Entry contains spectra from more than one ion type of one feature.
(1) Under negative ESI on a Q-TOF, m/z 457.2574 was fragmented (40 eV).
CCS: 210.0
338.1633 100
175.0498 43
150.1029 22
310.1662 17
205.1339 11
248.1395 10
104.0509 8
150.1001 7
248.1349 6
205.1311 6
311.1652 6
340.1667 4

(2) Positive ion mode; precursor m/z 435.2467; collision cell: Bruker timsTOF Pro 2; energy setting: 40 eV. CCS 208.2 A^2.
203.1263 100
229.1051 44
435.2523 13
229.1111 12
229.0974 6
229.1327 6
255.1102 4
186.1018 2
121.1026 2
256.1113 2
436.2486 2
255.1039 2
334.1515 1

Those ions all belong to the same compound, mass 412.2592 from 457.2574 as [M+HCOO]-, 412.2575 from 435.2467 as [M+Na]+.
Q: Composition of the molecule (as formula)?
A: C22H32N6O2
Q: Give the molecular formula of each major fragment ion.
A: from the [M+Na]+ precursor, 255.1102 C13H16N2NaO2+, 229.1051 C10H14N4NaO+, 229.0974 C13H13N2O2+, 203.1263 C9H16N4Na+
Q: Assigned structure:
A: CCN(CC)C(=O)C(NC(=O)NCCc1nnc2n1CCCCC2)c1ccccc1
